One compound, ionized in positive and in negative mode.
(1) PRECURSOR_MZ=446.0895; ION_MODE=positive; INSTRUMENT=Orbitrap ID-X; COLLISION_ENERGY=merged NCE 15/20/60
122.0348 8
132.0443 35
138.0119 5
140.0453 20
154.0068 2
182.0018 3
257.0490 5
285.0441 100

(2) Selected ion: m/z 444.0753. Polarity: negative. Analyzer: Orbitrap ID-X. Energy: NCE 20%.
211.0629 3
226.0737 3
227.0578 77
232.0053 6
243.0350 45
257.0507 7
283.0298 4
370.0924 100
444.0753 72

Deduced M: 445.0822 from 446.0895 as [M+H]+; 445.0826 from 444.0753 as [M-H]-.
formula: C20H14F3N5O2S
fragments: from the [M+H]+ precursor, 285.0441 C13H9N4O2S+, 257.0490 C12H9N4OS+, 132.0443 C8H6NO+
smiles: O=C(CSc1nc2[nH]ncc2c(=O)n1-c1ccccc1)Nc1cccc(C(F)(F)F)c1
